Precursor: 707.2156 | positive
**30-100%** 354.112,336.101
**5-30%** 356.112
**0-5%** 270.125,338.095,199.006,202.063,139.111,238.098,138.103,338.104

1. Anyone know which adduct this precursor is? [2M+H]+
2. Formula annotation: C15H19N3O5S
3. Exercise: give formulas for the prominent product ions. 336.101 C15H18N3O4S+
4. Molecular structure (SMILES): CCCCc1cc(NS(=O)(=O)c2ccc(OC)c(C(=O)O)c2)[nH]n1
5. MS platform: Bruker timsTOF Pro 2
6. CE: stepped 20/40/60 eV
7. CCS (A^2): 255.7
